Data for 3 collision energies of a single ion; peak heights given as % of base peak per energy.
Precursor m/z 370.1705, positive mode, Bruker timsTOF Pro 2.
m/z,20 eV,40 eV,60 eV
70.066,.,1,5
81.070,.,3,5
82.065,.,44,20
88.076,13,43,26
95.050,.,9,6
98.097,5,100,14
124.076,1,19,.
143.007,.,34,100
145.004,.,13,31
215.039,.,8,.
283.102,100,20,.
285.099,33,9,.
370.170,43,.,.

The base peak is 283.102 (C14H17ClFN2O+) when the collision energy is low and 143.007 (C7H5ClF+) when it is high.
- What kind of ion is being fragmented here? [M+H]+
- Fragment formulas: 283.102 C14H17ClFN2O+, 143.007 C7H5ClF+, 124.076 C7H10NO+, 98.097 C6H12N+, 88.076 C4H10NO+, 82.065 C5H8N+
- Formula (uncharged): C18H25ClFN3O2
- Resolved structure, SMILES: C(NC(=O)N1CCC(C)(N2CCOCC2)CC1)c1ccc(Cl)cc1F
